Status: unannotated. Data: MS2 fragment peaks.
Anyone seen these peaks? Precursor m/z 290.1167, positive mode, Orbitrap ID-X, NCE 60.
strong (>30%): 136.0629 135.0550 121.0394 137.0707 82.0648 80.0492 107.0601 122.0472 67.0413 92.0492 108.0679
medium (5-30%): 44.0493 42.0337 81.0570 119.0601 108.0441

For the [M+H]+ case the neutral comes to 290.1167 - 1.0073 = 289.1094 Da.
Entry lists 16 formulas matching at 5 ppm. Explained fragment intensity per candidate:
C11H19N3O4S -0.7 ppm, 100%
C9H13F2N7O2 -1.6 ppm, 100%
C12H12FN7O +2.4 ppm, 100%
C11H19N3O4S and C9H13F2N7O2 explain the fragments about equally well. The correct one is C11H19N3O4S (-0.7 ppm, RDBE 4).
Interpreting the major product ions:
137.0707 C7H9N2O+, loss of C4H11NO3S
136.0629 C7H8N2O+, loss of C4H12NO3S
135.0550 C7H7N2O+, loss of C4H13NO3S
121.0394 C6H5N2O+, loss of C5H15NO3S
107.0601 C6H7N2+, loss of C5H13NO4S
82.0648 C5H8N+, loss of C6H12N2O4S
80.0492 C5H6N+, loss of C6H14N2O4S
Fragmentation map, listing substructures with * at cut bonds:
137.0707 *CNc1cnc(OC)cc1*
136.0629 *CNc1cnc(OC)cc1*
135.0550 *CNc1cnc(OC)cc1*
121.0394 *Nc1cnc(OC)cc1*
The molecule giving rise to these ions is CCNS(=O)(=O)c1cc(OC)ncc1NCCOC (C11H19N3O4S).
